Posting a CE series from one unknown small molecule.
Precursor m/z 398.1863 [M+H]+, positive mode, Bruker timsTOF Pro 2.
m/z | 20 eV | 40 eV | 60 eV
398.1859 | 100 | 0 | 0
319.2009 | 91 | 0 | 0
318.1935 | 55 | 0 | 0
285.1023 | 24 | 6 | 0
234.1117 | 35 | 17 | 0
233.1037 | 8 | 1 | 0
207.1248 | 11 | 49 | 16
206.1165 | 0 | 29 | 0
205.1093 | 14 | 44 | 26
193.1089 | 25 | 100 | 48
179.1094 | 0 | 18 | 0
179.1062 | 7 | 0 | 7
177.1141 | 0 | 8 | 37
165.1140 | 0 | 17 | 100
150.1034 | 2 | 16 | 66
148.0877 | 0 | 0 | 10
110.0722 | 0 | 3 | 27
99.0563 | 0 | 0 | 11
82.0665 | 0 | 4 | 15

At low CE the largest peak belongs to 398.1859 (C17H28N5O4S+); by high CE, 165.1140 (C8H13N4+) is largest.
{"fragments": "319.2009 C16H25N5O2+, 318.1935 C16H24N5O2+, 285.1023 C11H17N4O3S+, 207.1248 C10H15N4O+, 206.1165 C12H16NO2+, 205.1093 C10H13N4O+, 193.1089 C9H13N4O+, 177.1141 C9H13N4+", "formula": "C17H27N5O4S", "smiles": "Cn1nccc1N1CCCC(N(CC(=O)NCC2CCC2)S(C)(=O)=O)C1=O"}
